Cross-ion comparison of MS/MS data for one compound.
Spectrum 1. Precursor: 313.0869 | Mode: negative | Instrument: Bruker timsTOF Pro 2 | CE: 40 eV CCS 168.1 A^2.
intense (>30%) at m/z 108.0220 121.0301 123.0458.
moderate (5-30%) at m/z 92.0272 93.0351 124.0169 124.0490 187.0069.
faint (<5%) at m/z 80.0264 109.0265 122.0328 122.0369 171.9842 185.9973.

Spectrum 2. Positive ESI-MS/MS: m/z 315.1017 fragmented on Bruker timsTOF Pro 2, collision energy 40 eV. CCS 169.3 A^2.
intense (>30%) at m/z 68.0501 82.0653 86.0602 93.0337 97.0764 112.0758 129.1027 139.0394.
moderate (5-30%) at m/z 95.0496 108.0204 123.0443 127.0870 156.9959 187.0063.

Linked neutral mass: 314.0942 from 313.0869 as [M-H]-, 314.0944 from 315.1017 as [M+H]+
Formula:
C13H18N2O5S
Q: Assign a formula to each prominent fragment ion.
from the [M+H]+ precursor, 129.1027 C6H13N2O+, 97.0764 C5H9N2+, 93.0337 C6H5O+, 86.0602 C4H8NO+, 82.0653 C5H8N+
Propose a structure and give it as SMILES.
COc1cccc(O)c1S(=O)(=O)N1CC(NC2COC2)C1
Identity:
3-methoxy-2-({3-[(oxetan-3-yl)amino]azetidin-1-yl}sulfonyl)phenol
